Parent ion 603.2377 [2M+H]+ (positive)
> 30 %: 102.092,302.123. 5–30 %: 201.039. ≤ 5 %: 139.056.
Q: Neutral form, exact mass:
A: 301.1148
Q: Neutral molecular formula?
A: C14H20FNO3S
Q: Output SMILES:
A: C(=O)(CCCC)NC(C)c1ccc(S(C)(=O)=O)c(F)c1
Q: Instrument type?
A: Bruker timsTOF Pro 2
Q: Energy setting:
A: 40 eV
Q: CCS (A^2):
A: 226.2
